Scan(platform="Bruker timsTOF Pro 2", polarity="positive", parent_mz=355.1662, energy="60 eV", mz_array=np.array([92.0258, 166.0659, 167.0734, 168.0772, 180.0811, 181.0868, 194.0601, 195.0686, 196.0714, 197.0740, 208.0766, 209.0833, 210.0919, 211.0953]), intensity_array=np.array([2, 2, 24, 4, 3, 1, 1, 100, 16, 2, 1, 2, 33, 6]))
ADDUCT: [M+H]+
CANDIDATE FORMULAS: C17H29ClF2OS (-1.8 ppm), C18H27O5P (-1.9 ppm), C20H22N2O4 (+2.7 ppm), C18H27FN2S2 (-3.0 ppm); 63 CHNOPSFCl formulas within 10 ppm
FORMULA: C20H22N2O4
SMILES: c1(C(=O)N2CCOC(CC(=O)O)C2)ccccc1N(C)c1ccccc1
